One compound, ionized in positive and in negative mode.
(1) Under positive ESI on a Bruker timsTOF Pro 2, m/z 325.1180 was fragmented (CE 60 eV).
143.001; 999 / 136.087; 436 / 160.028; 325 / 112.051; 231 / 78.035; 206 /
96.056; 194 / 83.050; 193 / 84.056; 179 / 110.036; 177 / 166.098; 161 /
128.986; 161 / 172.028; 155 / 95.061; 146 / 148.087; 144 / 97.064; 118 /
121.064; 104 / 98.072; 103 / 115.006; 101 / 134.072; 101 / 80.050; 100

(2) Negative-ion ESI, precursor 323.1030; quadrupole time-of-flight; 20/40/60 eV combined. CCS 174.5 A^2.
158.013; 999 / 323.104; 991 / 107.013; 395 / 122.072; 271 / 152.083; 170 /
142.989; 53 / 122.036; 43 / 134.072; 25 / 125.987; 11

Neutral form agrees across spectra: 324.1107 from 325.1180 as [M+H]+, 324.1103 from 323.1030 as [M-H]-.
1. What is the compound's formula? C13H17ClN6O2
2. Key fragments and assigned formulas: from the [M-H]- precursor, 158.013 C5H5ClN3O-, 152.083 C7H10N3O-, 122.072 C6H8N3-, 122.036 C5H4N3O-
3. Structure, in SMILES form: C1CC(CNc2nc(OC)ncc2Cl)C(c2nnc(C)[nH]2)O1
